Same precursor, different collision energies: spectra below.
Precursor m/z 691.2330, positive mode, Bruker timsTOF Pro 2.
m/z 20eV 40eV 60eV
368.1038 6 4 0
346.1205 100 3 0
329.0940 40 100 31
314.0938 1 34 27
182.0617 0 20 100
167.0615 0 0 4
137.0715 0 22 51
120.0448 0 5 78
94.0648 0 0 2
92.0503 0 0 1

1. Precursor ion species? [2M+H]+
2. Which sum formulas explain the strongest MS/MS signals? 314.0938 C16H13FN3O3+, 182.0617 C9H9FNO2+, 137.0715 C7H9N2O+, 120.0448 C7H6NO+
3. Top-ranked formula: C17H16FN3O4
4. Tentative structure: COC(=O)c1ccc(F)c(NCC(=O)Nc2ccc(C(N)=O)cc2)c1
